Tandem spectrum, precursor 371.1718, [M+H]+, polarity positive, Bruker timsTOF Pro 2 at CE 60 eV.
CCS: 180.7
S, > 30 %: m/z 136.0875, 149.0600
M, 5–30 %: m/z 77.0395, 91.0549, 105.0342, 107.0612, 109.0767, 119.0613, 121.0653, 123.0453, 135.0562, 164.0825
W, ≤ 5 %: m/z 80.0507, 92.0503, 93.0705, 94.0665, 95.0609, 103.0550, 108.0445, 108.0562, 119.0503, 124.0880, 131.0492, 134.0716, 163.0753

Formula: C19H22N4O4
Smiles: Cn1ncc2c1CCN(C(=O)CCc1ccc3c(c1)OCCO3)C2C(N)=O
